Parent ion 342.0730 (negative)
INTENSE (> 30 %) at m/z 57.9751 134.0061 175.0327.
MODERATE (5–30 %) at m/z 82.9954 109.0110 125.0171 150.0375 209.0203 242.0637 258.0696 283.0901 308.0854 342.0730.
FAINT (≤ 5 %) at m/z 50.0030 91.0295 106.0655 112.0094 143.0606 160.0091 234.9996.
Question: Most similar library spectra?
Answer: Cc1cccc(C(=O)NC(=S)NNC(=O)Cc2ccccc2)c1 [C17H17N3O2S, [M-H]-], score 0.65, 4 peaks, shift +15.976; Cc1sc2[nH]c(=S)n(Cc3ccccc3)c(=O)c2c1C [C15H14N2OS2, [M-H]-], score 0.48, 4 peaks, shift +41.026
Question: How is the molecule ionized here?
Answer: [M-H]-
Question: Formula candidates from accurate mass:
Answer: C12H17F3NO5P (+1.8 ppm), C18H18NO2PS (+2.0 ppm), C9H18F5N3OS2 (-2.5 ppm), C17H17N3OS2 (-3.0 ppm); 44 CHNOPSFCl formulas within 5 ppm
Question: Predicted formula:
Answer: C17H17N3OS2
Question: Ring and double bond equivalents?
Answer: 11
Question: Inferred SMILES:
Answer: N(C(=O)C1=C(C)NC(=S)NC1c1cccs1)c1ccccc1C
Question: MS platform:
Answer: Orbitrap ID-X
Question: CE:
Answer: stepped or merged NCE 20/30/60
